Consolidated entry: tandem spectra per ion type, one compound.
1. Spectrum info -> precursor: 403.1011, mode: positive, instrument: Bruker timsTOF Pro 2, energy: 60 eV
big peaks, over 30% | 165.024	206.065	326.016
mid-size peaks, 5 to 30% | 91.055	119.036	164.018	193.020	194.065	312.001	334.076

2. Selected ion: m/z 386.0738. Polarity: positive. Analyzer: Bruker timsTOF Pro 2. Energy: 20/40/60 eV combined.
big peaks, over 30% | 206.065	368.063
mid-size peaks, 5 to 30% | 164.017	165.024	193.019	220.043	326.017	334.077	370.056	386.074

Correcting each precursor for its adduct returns 402.0938 from 403.1011 as [M+H]+; 402.0931 from 386.0738 as [M+H-NH3]+.
1. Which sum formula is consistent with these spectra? C17H18N6O2S2
2. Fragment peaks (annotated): from the [M+H]+ precursor, 326.016 C14H8N5OS2+, 206.065 C11H12NOS+, 165.024 C6H5N4S+, 164.018 C8H6NOS+, 119.036 C5H3N4+
3. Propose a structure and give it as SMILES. C(=O)(CSc1ncnc2[nH]cnc12)Nc1sc2c(c1C(N)=O)CCC(C)C2
